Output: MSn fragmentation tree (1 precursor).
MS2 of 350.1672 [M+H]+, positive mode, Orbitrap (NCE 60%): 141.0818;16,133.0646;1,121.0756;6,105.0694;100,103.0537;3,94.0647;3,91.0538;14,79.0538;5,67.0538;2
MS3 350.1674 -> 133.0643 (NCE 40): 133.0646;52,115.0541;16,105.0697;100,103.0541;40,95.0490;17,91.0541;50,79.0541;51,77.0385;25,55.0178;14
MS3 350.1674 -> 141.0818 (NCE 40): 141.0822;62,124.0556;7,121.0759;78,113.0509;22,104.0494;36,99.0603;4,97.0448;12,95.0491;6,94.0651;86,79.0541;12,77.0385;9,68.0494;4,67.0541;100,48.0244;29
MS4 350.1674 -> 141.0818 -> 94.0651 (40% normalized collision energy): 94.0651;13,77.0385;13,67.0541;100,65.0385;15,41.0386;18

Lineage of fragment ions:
C18H22F2N3O2+ -(C9H13F2N3O)-> C9H9O+
C18H22F2N3O2+ -(C11H12FNO2)-> C7H10FN2+ -(CH2FN)-> C6H8N+
Formula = C18H21F2N3O2
Smiles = c1cccc(CCC(=O)NCc2nc(C3CCC(F)(F)CC3)no2)c1
